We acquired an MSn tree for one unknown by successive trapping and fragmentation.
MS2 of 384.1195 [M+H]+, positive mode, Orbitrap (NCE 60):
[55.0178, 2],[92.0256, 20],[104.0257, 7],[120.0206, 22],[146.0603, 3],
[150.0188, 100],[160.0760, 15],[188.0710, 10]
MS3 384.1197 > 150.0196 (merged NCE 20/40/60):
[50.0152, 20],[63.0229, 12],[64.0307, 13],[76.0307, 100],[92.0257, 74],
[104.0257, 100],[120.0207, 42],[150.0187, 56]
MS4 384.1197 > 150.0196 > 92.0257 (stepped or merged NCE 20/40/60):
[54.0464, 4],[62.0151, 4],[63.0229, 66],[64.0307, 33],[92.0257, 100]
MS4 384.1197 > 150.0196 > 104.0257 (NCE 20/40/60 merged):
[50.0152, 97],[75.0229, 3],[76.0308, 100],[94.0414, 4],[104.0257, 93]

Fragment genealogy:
C19H18N3O6+ -(C12H14N2O3)-> C7H4NO3+ -(CNO2)-> C6H4O+
C19H18N3O6+ -(C12H14N2O3)-> C7H4NO3+ -(NO2)-> C7H4O+
Provide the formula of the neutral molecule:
C19H17N3O6
Compound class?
Benzenoids > Benzene and substituted derivatives > Benzoic acids and derivatives
Any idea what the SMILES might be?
C(=O)(O)c1ccccc1NC(=O)C1CCCN1C(=O)c1ccc([N+](=O)[O-])cc1
